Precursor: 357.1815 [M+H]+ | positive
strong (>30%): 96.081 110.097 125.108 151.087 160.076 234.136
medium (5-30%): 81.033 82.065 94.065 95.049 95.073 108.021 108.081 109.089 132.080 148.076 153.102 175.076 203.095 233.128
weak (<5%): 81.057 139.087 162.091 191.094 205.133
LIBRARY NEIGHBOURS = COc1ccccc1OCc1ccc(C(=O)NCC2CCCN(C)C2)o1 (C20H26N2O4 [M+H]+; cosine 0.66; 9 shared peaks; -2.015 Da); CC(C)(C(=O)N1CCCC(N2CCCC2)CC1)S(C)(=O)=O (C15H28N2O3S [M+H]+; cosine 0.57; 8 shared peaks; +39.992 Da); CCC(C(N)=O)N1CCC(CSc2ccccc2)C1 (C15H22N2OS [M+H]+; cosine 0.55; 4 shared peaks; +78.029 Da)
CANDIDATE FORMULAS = C20H24N2O4 (+1.7 ppm), C23H23F3 (-2.7 ppm), C14H25N6O3P (+4.6 ppm), C14H26F2N2O6 (-4.7 ppm); 61 CHNOPSFCl formulas within 10 ppm
FORMULA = C20H24N2O4
PRECURSOR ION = C20H25N2O4+
FRAGMENTS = 234.136 C13H18N2O2+; 160.076 C10H10NO+; 151.087 C8H11N2O+; 110.097 C7H12N+; 96.081 C6H10N+
SMILES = COc1ccccc1OCc1ccc(C(=O)N2CC3CCN(C)C3C2)o1
INSTRUMENT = Bruker timsTOF Pro 2
COLLISION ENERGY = 40 eV
CCS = 179.5
